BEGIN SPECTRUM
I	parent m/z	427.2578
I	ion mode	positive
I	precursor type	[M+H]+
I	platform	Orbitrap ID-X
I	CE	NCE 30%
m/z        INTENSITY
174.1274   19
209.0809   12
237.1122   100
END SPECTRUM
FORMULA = C25H34N2O4
FRAGMENTS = 237.1122 C13H17O4+; 209.0809 C11H13O4+; 174.1274 C12H16N+
SMILES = CCOc1cc(C(=O)NCCc2ccc3c(c2)CCCN3C)cc(OCC)c1OCC
